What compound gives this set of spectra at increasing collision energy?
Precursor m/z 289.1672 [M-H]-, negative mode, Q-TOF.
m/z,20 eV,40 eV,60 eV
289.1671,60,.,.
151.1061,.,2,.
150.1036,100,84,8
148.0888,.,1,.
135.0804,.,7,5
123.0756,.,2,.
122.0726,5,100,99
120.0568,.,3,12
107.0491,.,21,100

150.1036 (C8H12N3-) rules the low-energy spectrum, and 107.0491 (C7H7O-) rules the high-energy one.
Major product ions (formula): 150.1036 C8H12N3-, 122.0726 C6H8N3-, 120.0568 C6H6N3-, 107.0491 C7H7O-
Deduce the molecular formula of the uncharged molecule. C15H22N4O2
Proposed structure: Cn1nc(C2CCC2)cc1NC(=O)NC1CC2CCC1O2
